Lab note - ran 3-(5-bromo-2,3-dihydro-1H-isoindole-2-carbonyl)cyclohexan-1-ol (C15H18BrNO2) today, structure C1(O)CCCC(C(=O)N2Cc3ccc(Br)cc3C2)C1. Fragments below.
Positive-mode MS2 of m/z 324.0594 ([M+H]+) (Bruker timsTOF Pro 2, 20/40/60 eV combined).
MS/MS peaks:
90.0475:6[C7H6+] 117.0581:33[C8H7N+] 168.9654:17[C7H6Br+] 195.9762:4[C8H7BrN+] 196.9605:7 223.9715:100[C9H7BrNO+] 306.0491:96[C15H17BrNO+] 324.0597:31[C15H19BrNO2+]
